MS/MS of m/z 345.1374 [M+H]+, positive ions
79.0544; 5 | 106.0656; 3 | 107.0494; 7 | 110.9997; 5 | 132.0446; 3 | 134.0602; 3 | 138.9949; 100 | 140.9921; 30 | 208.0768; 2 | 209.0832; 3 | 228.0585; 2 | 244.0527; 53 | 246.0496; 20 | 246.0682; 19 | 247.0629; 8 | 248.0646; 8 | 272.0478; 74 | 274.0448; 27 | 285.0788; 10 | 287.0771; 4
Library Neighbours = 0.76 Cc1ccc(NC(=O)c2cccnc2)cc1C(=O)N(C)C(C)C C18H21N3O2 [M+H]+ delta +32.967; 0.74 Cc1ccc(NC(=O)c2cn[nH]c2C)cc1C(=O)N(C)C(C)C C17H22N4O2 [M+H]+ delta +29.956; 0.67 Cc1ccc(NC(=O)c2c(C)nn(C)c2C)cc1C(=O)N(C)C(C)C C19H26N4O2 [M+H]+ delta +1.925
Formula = C19H21ClN2O2
Precursor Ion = C19H22ClN2O2+
Fragments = 272.0478 C15H11ClNO2+, 244.0527 C14H11ClNO+, 138.9949 C7H4ClO+
Rdbe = 10
Smiles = Cc1ccc(NC(=O)c2ccccc2Cl)cc1C(=O)N(C)C(C)C
Instrument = Bruker timsTOF Pro 2
Collision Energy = 40 eV
Ccs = 185.8
